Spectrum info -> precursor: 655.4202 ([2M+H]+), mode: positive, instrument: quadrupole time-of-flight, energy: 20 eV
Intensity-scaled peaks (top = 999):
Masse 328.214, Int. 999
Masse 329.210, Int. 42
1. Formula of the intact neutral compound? C18H25N5O
2. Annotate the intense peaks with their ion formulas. 328.214 C18H26N5O+
